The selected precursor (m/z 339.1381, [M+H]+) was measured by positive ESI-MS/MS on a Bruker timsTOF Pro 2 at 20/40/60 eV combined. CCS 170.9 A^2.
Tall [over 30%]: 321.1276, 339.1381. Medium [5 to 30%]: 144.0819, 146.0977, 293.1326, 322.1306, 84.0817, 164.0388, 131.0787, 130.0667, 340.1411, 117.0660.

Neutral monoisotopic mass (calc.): 338.1300. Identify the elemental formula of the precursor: C16H23N2O4S+. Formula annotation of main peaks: 321.1276 C16H21N2O3S+; 293.1326 C15H21N2O2S+; 146.0977 C10H12N+; 144.0819 C10H10N+; 84.0817 C5H10N+. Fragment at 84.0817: C5H10N+. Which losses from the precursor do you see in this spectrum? H2O (water) to 321.1276; CH2O2 (formic acid (or H2O + CO)) to 293.1326. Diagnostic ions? 84.0817 = tetrahydropyridinium (piperidine type). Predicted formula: C16H22N2O4S. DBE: 7. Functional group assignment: carboxylic acid; sulfonamide; benzene ring; piperidine. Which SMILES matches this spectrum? CC1CN(S(=O)(=O)N2CCCC(C(=O)O)C2)Cc2ccccc21. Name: 1-[(4-methyl-1,2,3,4-tetrahydroisoquinolin-2-yl)sulfonyl]piperidine-3-carboxylic acid.
